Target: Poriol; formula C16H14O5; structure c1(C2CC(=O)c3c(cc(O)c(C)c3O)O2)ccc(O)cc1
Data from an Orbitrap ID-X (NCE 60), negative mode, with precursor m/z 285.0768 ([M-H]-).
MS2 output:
mid, 5-30% | 65.0027,77.0391,93.0340,97.0289,121.0288,165.0184
high, >30% | 79.0183,119.0495
